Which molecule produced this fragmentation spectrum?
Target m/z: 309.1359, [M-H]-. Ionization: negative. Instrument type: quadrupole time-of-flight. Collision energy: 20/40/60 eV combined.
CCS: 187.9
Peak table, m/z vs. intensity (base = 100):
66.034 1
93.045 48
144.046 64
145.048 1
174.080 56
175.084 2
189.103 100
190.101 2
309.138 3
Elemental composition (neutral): C17H18N4O2. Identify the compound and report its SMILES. COc1ccc2[nH]cc(CCNC(=O)Nc3cccnc3)c2c1.
